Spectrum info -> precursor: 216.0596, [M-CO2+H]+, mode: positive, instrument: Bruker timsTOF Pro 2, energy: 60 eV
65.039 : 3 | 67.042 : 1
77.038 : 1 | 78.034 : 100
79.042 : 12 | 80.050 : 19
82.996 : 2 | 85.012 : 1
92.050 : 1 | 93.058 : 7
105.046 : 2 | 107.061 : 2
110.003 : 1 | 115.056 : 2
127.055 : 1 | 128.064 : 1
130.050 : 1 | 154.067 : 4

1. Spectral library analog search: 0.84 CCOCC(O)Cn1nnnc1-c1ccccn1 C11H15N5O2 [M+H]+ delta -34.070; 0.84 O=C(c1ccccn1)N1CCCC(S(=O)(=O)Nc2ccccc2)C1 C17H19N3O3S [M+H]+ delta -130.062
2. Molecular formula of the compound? C12H9N3O2S
3. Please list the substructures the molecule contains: pyridine, thiophene
4. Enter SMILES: O=c1oc(-c2cccs2)nn1Cc1ccccn1
